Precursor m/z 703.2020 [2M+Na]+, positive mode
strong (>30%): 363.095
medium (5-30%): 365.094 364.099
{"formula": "C16H18F2N2O2S", "instrument": "Bruker timsTOF Pro 2", "collision_energy": "20 eV", "ccs": "248.3"}
